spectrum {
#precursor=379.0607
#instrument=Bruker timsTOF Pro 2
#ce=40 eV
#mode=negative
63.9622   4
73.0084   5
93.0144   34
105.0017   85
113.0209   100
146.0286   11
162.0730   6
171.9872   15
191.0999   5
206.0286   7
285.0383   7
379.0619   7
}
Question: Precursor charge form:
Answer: [M-H]-
Question: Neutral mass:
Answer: 380.0676
Question: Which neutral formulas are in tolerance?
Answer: C14H18F2N2O4S2 (+1.0 ppm), C14H18FO9P (+1.9 ppm), C13H17FN2O8S (-2.6 ppm); 186 CHNOPSFCl formulas within 10 ppm
Question: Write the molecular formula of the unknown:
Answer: C14H18F2N2O4S2
Question: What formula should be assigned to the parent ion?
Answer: C14H17F2N2O4S2-
Question: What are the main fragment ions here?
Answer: 206.0286 C10H8NO2S-; 171.9872 C6H3FNO2S-; 146.0286 C5H8NO2S-; 113.0209 C6H3F2-; 105.0017 C3H5O2S-; 93.0144 C6H2F-; 73.0084 C6H-; 63.9622 O2S-
Question: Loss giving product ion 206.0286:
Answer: C4H9F2NO2S
Question: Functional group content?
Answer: sulfonamide, benzene ring, piperidine, aryl fluoride
Question: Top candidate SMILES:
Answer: O=S(=O)(NC1CCCN(S(=O)(=O)C2CC2)C1)c1c(F)cccc1F
